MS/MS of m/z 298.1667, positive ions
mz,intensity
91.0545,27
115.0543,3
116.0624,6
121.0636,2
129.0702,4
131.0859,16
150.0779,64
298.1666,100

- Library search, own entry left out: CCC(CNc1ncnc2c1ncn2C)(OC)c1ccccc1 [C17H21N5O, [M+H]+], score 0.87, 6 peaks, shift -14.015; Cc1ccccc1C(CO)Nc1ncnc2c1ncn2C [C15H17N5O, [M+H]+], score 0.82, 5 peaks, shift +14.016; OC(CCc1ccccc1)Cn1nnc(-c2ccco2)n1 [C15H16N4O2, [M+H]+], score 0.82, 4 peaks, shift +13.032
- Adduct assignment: [M+H]+
- Formula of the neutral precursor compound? C16H19N5O
- For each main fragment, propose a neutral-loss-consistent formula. 150.0779 C6H8N5+, 131.0859 C10H11+, 129.0702 C10H9+, 116.0624 C9H8+, 115.0543 C9H7+, 91.0545 C7H7+
- What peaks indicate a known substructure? 91.0545 = benzyl/tropylium
- Top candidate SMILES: Cc1nnc2ccc(NC(CCCO)c3ccccc3)nn12
- Which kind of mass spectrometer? Bruker timsTOF Pro 2
- Energy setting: 20/40/60 eV combined
- CCS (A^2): 171.2
